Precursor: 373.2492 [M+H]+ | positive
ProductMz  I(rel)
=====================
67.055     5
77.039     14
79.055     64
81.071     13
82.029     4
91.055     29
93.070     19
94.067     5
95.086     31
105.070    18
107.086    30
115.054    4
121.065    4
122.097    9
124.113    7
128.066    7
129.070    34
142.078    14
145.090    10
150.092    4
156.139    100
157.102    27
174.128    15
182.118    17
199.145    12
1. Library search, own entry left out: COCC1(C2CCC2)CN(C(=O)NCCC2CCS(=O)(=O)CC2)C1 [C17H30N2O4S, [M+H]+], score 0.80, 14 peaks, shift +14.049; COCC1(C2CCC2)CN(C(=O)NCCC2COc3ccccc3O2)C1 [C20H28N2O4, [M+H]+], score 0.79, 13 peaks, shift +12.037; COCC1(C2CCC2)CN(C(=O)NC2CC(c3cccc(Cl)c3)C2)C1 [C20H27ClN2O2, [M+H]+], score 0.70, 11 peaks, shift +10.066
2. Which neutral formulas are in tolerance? C14H34ClFN6O2 (+0.9 ppm), C22H32N2O3 (+1.7 ppm), C20H37O4P (-2.7 ppm), C22H35ClF2 (+6.4 ppm); 30 CHNOPSFCl formulas within 10 ppm
3. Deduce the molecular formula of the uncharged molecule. C22H32N2O3
4. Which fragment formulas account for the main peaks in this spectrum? 156.139 C9H18NO+; 129.070 C10H9+; 107.086 C8H11+; 95.086 C7H11+; 79.055 C6H7+
5. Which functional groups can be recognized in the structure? methoxy, urea, benzene ring
6. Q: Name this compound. 3-cyclobutyl-N-[(1-ethyl-3,4-dihydro-1H-2-benzopyran-1-yl)methyl]-3-(methoxymethyl)azetidine-1-carboxamide
7. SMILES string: CCC1(CNC(=O)N2CC(COC)(C3CCC3)C2)OCCc2ccccc21
8. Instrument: Bruker timsTOF Pro 2
9. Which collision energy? 40 eV
10. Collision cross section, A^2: 191.2
